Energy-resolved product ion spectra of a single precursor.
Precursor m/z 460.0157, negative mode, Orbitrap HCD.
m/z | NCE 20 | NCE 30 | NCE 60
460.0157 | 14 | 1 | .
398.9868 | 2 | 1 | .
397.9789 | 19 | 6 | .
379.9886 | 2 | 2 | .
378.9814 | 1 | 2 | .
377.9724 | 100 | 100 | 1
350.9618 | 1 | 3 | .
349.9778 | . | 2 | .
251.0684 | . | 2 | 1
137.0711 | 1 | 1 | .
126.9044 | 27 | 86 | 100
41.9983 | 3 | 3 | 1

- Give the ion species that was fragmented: [M-H]-
- State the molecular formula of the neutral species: C16H17FIN3O4
- SMILES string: Cc1cc(C(=O)NOCCO)c(Nc2ccc(I)cc2F)n(C)c1=O
